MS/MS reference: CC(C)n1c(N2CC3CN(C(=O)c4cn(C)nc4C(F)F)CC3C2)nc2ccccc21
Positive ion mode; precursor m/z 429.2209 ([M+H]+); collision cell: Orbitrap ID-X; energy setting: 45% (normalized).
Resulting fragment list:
 ProductMz Height [%] Annotation
  141.0453         17
  159.0358         32
  209.0822          8
  238.1084         14
  254.1030          6
  266.1032          7
  304.1193         13
  319.1669          7  C18H19N6+
  347.1608        100 C19H19N6O+
  387.1741         20 C19H21F2N6O+
  389.2080         41 C22H25N6O+
  429.2205         12 C22H27F2N6O+
